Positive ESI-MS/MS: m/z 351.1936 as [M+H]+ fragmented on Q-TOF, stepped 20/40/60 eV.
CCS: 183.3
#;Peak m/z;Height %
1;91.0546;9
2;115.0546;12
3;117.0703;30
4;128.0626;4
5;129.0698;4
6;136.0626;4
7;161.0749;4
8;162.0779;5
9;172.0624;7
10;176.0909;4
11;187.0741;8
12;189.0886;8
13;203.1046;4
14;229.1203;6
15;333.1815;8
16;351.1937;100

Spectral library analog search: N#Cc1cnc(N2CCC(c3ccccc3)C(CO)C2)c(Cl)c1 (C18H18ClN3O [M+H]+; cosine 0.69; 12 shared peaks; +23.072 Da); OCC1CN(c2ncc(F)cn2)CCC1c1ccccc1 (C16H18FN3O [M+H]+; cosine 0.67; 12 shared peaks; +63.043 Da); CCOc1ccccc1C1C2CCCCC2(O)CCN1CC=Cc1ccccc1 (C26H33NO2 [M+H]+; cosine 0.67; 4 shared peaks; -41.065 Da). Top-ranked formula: C19H22N6O. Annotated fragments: 333.1815 C19H21N6+; 229.1203 C11H13N6+; 189.0886 C8H9N6+; 187.0741 C8H7N6+; 172.0624 C8H6N5+; 117.0703 C9H9+; 115.0546 C9H7+; 91.0546 C7H7+. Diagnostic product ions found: 91.0546 = benzyl/tropylium. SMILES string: Nc1c(N2CCC(c3ccccc3)C(CO)C2)ncnc1-n1cccn1. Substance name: [(3R,4R)-1-[5-amino-6-(1H-pyrazol-1-yl)pyrimidin-4-yl]-4-phenylpiperidin-3-yl]methanol.
